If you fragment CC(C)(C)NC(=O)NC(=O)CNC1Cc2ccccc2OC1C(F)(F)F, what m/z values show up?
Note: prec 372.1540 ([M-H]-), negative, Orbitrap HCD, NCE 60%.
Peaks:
196.040   6,
186.055   5,
170.060   21,
168.045   6,
143.050   7,
119.025   6,
107.025   13,
106.017   23,
73.040   100,
68.995   7,
41.998   40
